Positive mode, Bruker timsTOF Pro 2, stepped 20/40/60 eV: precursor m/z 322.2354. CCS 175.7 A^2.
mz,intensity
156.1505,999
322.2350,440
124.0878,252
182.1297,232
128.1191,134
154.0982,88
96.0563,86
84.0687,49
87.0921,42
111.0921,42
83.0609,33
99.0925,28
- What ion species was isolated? [M+H]+
- Monoisotopic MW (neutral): 321.2277
- Assign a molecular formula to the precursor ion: C15H28N7O+
- Assign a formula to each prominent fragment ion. 182.1297 C9H16N3O+, 156.1505 C8H18N3+, 154.0982 C7H12N3O+, 128.1191 C6H14N3+, 124.0878 C6H10N3+
- m/z 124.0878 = C6H10N3+
- Seeing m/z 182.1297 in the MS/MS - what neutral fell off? C6H12N4
- Give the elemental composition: C15H27N7O
- What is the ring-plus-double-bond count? 6
- Anyone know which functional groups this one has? secondary amine, tertiary amine, urea, piperazine, pyrrolidine
- Which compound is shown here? N-[(2-ethyl-5-methyl-2H-1,2,3-triazol-4-yl)methyl]-3-(piperazin-1-yl)pyrrolidine-1-carboxamide
- Elucidated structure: CCn1nc(C)c(CNC(=O)N2CCC(N3CCNCC3)C2)n1
